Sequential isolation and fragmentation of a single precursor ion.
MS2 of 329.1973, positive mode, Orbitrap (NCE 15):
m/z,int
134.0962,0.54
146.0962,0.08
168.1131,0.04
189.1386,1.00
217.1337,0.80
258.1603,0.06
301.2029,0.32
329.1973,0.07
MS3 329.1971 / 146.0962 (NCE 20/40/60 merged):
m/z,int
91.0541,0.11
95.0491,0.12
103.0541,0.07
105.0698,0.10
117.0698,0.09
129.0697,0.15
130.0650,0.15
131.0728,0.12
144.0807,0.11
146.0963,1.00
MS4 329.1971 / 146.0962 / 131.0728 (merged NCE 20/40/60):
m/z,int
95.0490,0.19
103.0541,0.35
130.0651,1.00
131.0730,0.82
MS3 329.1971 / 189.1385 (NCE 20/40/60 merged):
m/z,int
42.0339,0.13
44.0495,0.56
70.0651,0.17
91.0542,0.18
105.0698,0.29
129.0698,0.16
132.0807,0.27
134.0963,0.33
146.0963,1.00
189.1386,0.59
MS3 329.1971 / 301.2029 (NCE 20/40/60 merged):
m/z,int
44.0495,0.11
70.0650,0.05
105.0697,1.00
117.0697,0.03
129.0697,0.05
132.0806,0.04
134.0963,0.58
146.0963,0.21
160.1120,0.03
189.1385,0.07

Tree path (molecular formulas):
C18H25N4O2+, minus C8H13N3O2 gives C10H12N+, minus CH3 gives C9H9N+
C18H25N4O2+, minus C6H8N2O2 gives C12H17N2+
C18H25N4O2+, minus CO gives C17H25N4O+
{"adduct": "[M+H]+", "formula": "C18H24N4O2", "smiles": "CC(C)c1noc(CN2CCCNC(=O)C2Cc2ccccc2)n1"}
